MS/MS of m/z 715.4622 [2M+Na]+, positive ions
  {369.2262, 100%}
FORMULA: C19H30N4O2
FRAGMENTS: 369.2262 C19H30N4NaO2+
INSTRUMENT: Bruker timsTOF Pro 2
COLLISION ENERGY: 20/40/60 eV combined
CCS: 290.9
